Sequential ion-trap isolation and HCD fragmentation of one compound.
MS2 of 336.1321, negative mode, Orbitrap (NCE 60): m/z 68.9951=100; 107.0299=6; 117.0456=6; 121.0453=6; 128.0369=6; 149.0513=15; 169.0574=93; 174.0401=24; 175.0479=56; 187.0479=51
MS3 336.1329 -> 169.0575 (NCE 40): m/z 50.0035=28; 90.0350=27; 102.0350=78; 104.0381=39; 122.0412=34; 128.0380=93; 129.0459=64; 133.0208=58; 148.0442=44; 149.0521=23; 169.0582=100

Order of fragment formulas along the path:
C17H17F3N3O- -(C9H10FNO)-> C8H7F2N2-
Q: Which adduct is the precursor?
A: [M-H]-
Q: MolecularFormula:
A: C17H18F3N3O
Q: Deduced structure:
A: CC(NC(=O)Cn1nc(C(F)(F)F)cc1C1CC1)c1ccccc1
